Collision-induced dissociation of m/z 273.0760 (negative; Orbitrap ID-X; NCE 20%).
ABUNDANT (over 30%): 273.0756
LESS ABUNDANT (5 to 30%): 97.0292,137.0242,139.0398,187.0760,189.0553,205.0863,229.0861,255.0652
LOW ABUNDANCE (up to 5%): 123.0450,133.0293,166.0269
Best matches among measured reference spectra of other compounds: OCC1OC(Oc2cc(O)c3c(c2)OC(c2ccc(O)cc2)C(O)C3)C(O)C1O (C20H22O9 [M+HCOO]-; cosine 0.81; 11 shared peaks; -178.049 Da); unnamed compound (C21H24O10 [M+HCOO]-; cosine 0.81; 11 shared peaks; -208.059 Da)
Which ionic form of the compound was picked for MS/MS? [M-H]-
Elemental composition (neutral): C15H14O5
Compound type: Phenylpropanoids and polyketides > Flavonoids > Flavans
Annotated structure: Oc1ccc(C2Oc3cc(O)cc(O)c3CC2O)cc1
Name: (+)-Afzelechin
Reported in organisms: Prunus persica, Cassia fistula, among others
